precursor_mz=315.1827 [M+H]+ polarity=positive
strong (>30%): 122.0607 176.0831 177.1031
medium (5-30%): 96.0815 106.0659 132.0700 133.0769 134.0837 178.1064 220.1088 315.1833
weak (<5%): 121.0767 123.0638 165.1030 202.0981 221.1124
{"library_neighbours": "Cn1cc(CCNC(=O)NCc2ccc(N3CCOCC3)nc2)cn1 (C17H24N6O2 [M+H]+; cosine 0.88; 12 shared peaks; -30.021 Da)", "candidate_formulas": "C14H23FN4O3 (0.0 ppm), C8H24FN8O2P (+3.3 ppm), C17H22N4O2 (+3.7 ppm), C9H26N6O4S (+5.7 ppm); 26 CHNOPSFCl formulas within 10 ppm", "formula": "C17H22N4O2", "fragments": "220.1088 C11H14N3O2+, 177.1031 C10H13N2O+, 176.0831 C9H10N3O+, 133.0769 C8H9N2+, 132.0700 C8H8N2+, 122.0607 C7H8NO+, 106.0659 C7H8N+, 96.0815 C6H10N+", "smiles": "Cc1ccc(C(=O)NCc2ccc(N3CCOCC3)nc2)n1C", "name": "1,5-dimethyl-N-{[6-(morpholin-4-yl)pyridin-3-yl]methyl}-1H-pyrrole-2-carboxamide", "instrument": "Bruker timsTOF Pro 2", "collision_energy": "40 eV", "ccs": "183.8"}
